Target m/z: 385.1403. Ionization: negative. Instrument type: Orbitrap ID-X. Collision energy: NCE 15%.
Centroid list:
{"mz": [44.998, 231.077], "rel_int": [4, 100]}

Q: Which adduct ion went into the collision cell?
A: [M+HCOO]-
Q: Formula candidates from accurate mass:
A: C19H20N2O4 (-0.6 ppm), C11H22ClFN6O3 (-1.5 ppm), C14H23F3N2O2S (-3.3 ppm), C20H21FN2S (+3.4 ppm); 30 CHNOPSFCl formulas within 5 ppm
Q: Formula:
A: C19H20N2O4
Q: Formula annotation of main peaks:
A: 231.077 C12H11N2O3-; 44.998 CHO2-
Q: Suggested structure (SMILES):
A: CC(NC(=O)OCc1ccccc1)C(=O)NCC(=O)c1ccccc1
Q: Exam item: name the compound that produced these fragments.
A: [1-(2-oxo-2-phenyl-ethylcarbamoyl)-ethyl]-carbamic acid benzyl ester
